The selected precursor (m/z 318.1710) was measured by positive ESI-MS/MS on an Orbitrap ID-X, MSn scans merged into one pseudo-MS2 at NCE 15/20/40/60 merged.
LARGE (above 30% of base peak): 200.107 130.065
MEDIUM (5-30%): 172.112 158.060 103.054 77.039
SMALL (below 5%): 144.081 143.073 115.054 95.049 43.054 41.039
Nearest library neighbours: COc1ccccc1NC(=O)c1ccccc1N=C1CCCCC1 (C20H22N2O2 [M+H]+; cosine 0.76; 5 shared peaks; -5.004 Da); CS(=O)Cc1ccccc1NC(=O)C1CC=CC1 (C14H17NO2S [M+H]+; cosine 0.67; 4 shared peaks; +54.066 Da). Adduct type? [M+H]+. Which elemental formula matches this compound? C18H23NO4. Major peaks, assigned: 200.107 C13H14NO+; 172.112 C12H14N+; 158.060 C10H8NO+; 130.065 C9H8N+; 103.054 C8H7+. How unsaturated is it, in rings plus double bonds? 8. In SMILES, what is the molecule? CCCN1C(=O)C(O)(C2COC(C)(C)CC2=O)c2ccccc21. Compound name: 3-(6,6-dimethyl-4-oxotetrahydro-2H-pyran-3-yl)-3-hydroxy-1-propyl-1,3-dihydro-2H-indol-2-one.
